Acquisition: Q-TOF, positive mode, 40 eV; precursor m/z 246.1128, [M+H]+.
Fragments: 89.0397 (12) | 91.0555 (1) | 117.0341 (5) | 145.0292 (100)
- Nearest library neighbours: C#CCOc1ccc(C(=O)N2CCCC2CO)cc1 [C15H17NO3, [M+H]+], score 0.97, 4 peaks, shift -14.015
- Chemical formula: C14H15NO3
- Molecular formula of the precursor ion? C14H16NO3+
- Major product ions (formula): 145.0292 C9H5O2+; 117.0341 C8H5O+; 89.0397 C7H5+
- Which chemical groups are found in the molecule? amide; benzene ring; furan
- Report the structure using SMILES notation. O=C(NC1CCOCC1)c1coc2ccccc12
- What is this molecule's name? N-(oxan-4-yl)-1-benzofuran-3-carboxamide
